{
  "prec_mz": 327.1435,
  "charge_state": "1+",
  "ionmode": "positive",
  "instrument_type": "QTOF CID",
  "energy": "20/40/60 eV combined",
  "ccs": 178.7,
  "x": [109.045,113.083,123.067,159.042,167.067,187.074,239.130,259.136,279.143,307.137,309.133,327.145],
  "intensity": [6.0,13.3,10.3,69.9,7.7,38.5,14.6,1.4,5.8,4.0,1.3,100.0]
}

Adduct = [M+H]+
Candidate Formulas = C15H17F3N4O (+2.4 ppm), C10H20F2N6O2S (+7.9 ppm), C12H26N2O4S2 (+8.7 ppm); 46 CHNOPSFCl formulas within 10 ppm
Formula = C15H17F3N4O
Groups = amide; benzene ring; trifluoromethyl
Name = N-(1,5-dimethyl-1H-1,2,4-triazol-3-yl)-2-methyl-2-[3-(trifluoromethyl)phenyl]propanamide
Smiles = Cc1nc(NC(=O)C(C)(C)c2cccc(C(F)(F)F)c2)nn1C
